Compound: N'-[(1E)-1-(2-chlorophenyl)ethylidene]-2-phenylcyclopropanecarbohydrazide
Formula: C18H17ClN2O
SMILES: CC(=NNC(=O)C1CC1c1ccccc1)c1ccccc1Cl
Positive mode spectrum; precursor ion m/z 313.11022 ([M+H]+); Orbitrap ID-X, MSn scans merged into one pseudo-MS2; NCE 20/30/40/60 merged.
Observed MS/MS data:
> 30 %:
152.02601 [C8H7ClN+]	139.00564	115.05414 [C9H7+]	75.02277 [C6H3+]
5–30 %:
313.10977 [C18H18ClN2O+]	132.08064 [C9H10N+]	129.01003	117.06969 [C9H9+]	110.99947 [C6H4Cl+]	91.05408 [C7H7+]	89.03855 [C7H5+]	65.03852	63.02292
≤ 5 %:
169.05272 [C8H10ClN2+]	125.01513 [C7H6Cl+]	117.05714 [C8H7N+]	93.03338	84.98379	53.00212 [C3HO+]	51.02284 [C4H3+]
